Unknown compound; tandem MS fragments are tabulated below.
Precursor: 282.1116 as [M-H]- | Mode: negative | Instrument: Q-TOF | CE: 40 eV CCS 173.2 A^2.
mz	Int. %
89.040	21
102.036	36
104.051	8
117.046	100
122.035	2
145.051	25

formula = C13H13N7O
smiles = Cn1cc(NC(=O)Cn2nnc(-c3ccccc3)n2)cn1
